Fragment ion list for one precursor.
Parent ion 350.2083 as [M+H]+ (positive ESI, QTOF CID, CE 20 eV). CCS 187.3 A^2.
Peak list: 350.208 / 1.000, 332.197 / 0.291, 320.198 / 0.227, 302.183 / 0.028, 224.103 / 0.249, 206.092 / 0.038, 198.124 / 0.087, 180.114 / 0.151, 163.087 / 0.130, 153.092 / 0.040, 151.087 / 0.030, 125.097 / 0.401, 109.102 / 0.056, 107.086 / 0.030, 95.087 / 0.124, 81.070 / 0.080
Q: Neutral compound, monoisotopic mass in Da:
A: 349.2002
Q: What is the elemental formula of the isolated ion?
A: C18H28N3O4+
Q: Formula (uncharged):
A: C18H27N3O4
Q: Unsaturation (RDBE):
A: 7
Q: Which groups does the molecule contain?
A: amide; alcohol
Q: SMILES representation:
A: c1(C)noc(C2CC(O)C(CNC(=O)C3(C4CC4)CCOCC3)C2)n1
